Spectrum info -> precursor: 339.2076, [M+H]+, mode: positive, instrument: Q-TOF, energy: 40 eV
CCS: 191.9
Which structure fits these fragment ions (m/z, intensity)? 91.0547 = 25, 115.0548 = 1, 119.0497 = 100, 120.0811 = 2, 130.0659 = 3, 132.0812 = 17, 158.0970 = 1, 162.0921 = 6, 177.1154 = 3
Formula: C21H26N2O2
Smiles: CC1CN(Cc2cccc(C(=O)N(C)C)c2)CC(c2ccccc2)O1
